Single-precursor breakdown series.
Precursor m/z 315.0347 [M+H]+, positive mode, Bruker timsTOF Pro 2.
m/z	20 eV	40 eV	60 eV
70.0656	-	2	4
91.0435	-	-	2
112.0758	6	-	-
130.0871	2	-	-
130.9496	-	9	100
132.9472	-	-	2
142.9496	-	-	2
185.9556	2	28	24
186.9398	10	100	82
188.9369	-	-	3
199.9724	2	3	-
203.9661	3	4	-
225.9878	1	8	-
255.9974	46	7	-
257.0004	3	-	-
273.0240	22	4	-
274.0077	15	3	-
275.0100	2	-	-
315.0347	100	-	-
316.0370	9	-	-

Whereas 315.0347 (C12H16BrN2O3+) is the most intense fragment under gentle conditions, 130.9496 (C4H4Br+) prevails under harsh ones.
Which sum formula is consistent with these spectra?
C12H15BrN2O3
In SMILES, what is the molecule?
CC(=O)N1CC(C)(NC(=O)c2cc(C)c(Br)o2)C1
